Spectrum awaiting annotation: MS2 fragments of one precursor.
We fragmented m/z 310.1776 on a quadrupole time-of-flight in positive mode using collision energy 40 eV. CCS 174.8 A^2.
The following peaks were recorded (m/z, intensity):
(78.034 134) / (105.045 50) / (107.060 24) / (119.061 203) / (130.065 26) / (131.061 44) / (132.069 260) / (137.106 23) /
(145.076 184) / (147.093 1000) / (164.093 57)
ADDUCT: [M+H]+
NEUTRAL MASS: 309.1702
FORMULA: C16H19N7
SMILES: n1cnn2c(NC3CCN(c4ccccn4)C3)cc(CC)nc12
NAME: N-{5-ethyl-[1,2,4]triazolo[1,5-a]pyrimidin-7-yl}-1-(pyridin-2-yl)pyrrolidin-3-amine
